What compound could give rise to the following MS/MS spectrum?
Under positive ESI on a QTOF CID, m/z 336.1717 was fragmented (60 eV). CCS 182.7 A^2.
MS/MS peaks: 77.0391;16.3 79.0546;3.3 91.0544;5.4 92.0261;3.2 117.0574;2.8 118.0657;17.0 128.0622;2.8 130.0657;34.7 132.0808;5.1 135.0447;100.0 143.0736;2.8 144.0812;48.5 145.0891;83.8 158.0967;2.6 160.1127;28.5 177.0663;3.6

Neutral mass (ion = [M+H]+): 336.1717 - 1.0073 = 335.1644 Da.
Of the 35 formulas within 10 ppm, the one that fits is C20H21N3O2 (+3.1 ppm, RDBE 12).
Annotated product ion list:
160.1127 C11H14N+, loss of C9H8N2O2
145.0891 C10H11N+, loss of C10H11N2O2
144.0812 C10H10N+, loss of C10H12N2O2
130.0657 C9H8N+, loss of C11H14N2O2
118.0657 C8H8N+, loss of C12H14N2O2
91.0544 C7H7+, loss of C13H15N3O2; benzyl/tropylium
77.0391 C6H5+, loss of C14H17N3O2; phenyl
Proposed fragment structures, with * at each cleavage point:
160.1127 *CNc1cccc2c1CCCC2
145.0891 *Nc1cccc2c1CCCC2
144.0812 *Nc1cccc2c1CCCC2
77.0391 *c1ccccc1*
The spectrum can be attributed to N-{[5-(2-methoxyphenyl)-1,3,4-oxadiazol-2-yl]methyl}-5,6,7,8-tetrahydronaphthalen-1-amine, C20H21N3O2, COc1ccccc1-c1nnc(CNc2cccc3c2CCCC3)o1.
